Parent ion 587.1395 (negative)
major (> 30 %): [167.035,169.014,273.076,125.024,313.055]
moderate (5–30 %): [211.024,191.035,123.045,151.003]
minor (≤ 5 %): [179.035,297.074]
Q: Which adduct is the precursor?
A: [M-H]-
Q: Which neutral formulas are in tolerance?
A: C24H30ClFN4O8S (+1.8 ppm), C28H28O14 (-1.9 ppm), C28H39Cl2O3PS2 (+2.1 ppm), C26H32F3N2O4PS2 (-4.3 ppm); 436 CHNOPSFCl formulas within 5 ppm
Q: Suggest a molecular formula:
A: C28H28O14
Q: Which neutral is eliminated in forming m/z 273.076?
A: C13H14O9
Q: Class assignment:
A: Flavonoid glycosides
Q: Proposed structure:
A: O=C(OCC1OC(Oc2cc(O)c(C(=O)CCc3ccc(O)cc3)c(O)c2)C(O)C(O)C1O)c1cc(O)c(O)c(O)c1
Q: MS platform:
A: Orbitrap ID-X
Q: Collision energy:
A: NCE 45%
